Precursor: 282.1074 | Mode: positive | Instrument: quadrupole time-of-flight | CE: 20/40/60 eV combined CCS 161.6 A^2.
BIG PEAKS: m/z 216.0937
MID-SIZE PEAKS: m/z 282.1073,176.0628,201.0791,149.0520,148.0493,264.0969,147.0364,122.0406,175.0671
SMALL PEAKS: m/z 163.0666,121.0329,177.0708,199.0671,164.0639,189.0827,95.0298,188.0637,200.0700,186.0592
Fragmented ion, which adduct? [M+H]+. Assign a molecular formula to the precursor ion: C13H17FN3OS+. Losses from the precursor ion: H2O (water) to 264.0969. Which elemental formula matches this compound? C13H16FN3OS. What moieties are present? alcohol, thioether, benzene ring, pyrimidine, aryl fluoride. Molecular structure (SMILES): CSCC(C)(O)CNc1ncnc2ccc(F)cc12.
